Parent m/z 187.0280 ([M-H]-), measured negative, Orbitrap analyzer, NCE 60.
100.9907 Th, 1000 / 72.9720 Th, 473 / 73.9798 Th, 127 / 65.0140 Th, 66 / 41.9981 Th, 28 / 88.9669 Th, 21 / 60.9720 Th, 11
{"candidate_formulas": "C7H9ClN2O2 (+0.1 ppm), C6H9N2O3P (+1.1 ppm), C5H5FN4O3 (+3.8 ppm)", "formula": "C7H9ClN2O2", "fragments": "100.9907 C3H2ClN2-, 65.0140 C3HN2-", "smiles": "CC(C)n1ncc(Cl)c1C(=O)O"}
